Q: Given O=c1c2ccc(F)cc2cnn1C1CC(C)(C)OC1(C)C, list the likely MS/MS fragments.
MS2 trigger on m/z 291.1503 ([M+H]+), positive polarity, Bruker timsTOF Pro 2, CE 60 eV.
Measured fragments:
strong (> 30 %)	108.0375, 122.0411, 136.0329, 147.0366 [C8H4FN2+], 148.0260, 165.0470 [C8H6FN2O+]
medium (5–30 %)	79.0548 [C6H7+], 81.0706 [C6H9+], 95.0297, 100.0190, 107.0301, 120.0250, 150.0366
weak (≤ 5 %)	77.0390 [C6H5+], 91.0552, 109.1019 [C8H13+]
Collision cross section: 163.7
